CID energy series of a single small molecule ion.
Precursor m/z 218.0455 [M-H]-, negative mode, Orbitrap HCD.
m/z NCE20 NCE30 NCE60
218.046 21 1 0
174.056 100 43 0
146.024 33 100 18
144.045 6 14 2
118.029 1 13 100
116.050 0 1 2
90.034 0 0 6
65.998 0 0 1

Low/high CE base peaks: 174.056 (C10H8NO2-) / 118.029 (C7H4NO-).
- Chemical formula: C11H9NO4
- Proposed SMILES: O=C(O)c1cc2cc3c(cc2[nH]1)OCCO3
